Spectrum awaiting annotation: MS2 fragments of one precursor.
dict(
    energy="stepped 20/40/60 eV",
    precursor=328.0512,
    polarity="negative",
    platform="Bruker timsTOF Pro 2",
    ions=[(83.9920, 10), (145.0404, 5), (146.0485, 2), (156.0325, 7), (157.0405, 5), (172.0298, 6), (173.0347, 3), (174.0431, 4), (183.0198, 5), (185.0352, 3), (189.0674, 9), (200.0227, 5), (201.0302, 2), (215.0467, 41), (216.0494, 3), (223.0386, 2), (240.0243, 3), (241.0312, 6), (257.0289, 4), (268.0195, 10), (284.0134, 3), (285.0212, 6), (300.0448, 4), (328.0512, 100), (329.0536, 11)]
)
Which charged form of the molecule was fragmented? [M-H]-. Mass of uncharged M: 329.0583. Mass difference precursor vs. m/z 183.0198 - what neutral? C4H7N3OS. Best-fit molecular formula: C14H11N5O3S. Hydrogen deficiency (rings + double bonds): 12. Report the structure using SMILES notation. COC(=O)c1cn(-c2cccc(NC(=O)c3cscn3)c2)nn1.
